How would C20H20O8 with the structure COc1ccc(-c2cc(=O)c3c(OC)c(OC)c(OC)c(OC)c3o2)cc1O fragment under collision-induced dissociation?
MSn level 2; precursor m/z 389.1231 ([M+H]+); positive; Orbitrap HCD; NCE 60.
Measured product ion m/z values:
{"mzs": [151.0390,183.0289,211.0239,244.0366,285.0757,287.0553,298.0476,299.0551,301.0344,313.0709,315.0499,316.0580,331.0813,341.0656,344.0526,359.0759], "intensities": [10,29,37,7,7,26,13,9,10,27,10,30,14,7,42,100], "annotation": ["","","","","","","","","","C17H13O6+","","","C17H15O7+","C18H13O7+","","C18H15O8+"]}
